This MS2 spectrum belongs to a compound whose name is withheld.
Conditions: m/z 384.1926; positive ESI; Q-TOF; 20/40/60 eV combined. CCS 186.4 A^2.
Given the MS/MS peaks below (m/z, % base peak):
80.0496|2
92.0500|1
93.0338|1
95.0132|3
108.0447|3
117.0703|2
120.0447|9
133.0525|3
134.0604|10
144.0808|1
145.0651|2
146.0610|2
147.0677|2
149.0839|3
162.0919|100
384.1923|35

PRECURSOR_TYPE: [M+H]+. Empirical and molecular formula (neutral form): C21H25N3O4. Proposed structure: c1cccc2c1OCC(C)N2CC(=O)NC1CCN(C(=O)c2ccco2)CC1.
